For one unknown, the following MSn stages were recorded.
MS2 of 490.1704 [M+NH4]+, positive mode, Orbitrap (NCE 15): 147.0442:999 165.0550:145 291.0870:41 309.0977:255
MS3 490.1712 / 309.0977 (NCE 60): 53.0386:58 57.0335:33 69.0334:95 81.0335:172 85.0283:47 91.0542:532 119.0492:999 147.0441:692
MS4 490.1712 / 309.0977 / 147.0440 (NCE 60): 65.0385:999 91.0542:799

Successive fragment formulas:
C24H28NO10+, minus C9H11NO3 gives C15H17O7+, minus C6H10O5 gives C9H7O2+
Q: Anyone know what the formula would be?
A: C24H24O10
Q: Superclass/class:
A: Fatty acyl glycosides
Q: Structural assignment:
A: O=C(C=Cc1ccc(O)cc1)OCC1OC(OC(=Cc2ccccc2)C(=O)O)C(O)C(O)C1O
